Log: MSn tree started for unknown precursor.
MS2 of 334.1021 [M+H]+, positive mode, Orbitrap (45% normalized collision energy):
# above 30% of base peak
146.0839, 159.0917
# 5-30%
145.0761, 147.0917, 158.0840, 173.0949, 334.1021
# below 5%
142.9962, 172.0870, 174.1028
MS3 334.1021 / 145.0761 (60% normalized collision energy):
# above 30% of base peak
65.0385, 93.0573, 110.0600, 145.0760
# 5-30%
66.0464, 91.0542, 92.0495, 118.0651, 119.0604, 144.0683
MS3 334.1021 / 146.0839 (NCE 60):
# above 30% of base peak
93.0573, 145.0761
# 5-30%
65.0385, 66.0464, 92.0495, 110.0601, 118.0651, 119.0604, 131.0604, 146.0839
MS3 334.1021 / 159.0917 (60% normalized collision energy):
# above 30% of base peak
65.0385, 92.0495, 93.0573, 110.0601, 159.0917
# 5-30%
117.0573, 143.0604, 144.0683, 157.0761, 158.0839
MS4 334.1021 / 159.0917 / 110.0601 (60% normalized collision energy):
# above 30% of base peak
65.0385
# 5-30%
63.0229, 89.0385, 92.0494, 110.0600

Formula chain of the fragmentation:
C16H17FN3O2S+, minus C7H8FNO2S gives C9H9N2+
C16H17FN3O2S+, minus C7H7FNO2S gives C9H10N2+
C16H17FN3O2S+, minus C6H6FNO2S gives C10H11N2+
FORMULA	C16H16FN3O2S
SMILES	Cc1ccn2cc(CCNS(=O)(=O)c3ccc(F)cc3)nc2c1
